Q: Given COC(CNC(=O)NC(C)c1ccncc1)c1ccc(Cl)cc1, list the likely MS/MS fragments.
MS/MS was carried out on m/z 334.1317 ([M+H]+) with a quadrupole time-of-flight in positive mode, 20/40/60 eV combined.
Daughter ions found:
[79.0415,19]
[80.0494,19]
[119.0732,19]
[121.0767,19]
[134.0481,23]
[149.0713,100]
[154.0422,25]
[334.1321,81]
Ion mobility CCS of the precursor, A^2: 173.0
